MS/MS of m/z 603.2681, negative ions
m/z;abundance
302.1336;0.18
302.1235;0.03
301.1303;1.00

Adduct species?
[2M-H]-
Candidate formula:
C15H18N4O3
Ion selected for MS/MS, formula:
C30H35N8O6-
MS2 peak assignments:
301.1303 C15H17N4O3-
Which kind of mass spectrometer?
Bruker timsTOF Pro 2
CE:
20 eV
Collision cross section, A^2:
232.4
